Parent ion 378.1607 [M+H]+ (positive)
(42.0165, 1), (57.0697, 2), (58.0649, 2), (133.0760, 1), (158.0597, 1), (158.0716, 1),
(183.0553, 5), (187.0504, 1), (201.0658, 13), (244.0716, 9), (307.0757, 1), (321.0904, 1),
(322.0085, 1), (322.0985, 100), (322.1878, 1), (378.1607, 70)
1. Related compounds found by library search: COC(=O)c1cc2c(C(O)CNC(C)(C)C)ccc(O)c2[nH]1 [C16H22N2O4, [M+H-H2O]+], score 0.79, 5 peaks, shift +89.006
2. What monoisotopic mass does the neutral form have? 377.1540
3. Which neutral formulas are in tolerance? C22H20FN3O2 (-1.4 ppm), C15H20FN9S (-3.2 ppm), C16H25ClFN3O4 (+4.4 ppm); 48 CHNOPSFCl formulas within 5 ppm
4. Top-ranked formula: C22H20FN3O2
5. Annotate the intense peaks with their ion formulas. 322.0985 C18H13FN3O2+
6. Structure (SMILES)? CC(C)Cn1c(-c2ccc(F)cc2)nc2c(c(=O)c3ccccc3n2C)c1=O
7. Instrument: Orbitrap ID-X
8. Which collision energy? merged NCE 20/45/60
